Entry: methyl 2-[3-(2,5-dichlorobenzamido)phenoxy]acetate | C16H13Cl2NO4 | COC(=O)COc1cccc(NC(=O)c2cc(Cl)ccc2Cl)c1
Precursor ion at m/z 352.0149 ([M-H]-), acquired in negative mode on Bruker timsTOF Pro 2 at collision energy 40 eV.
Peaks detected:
# >30%
134.0247 [C7H4NO2-], 144.9611 [C6H3Cl2-], 146.0248 [C8H4NO2-], 174.0182 [C9H4NO3-], 215.0145, 243.0084
# 5-30%
118.0297 [C7H4NO-], 174.0956, 244.0195
